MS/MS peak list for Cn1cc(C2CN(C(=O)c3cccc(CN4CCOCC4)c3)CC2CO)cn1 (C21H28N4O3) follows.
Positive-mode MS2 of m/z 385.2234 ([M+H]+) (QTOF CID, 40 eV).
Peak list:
91.0551=19 C7H7+
119.0500=100 C8H7O+
204.1030=2 C12H14NO2+
298.1563=12 C17H20N3O2+
385.2250=2 C21H29N4O3+
Collision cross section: 185.9
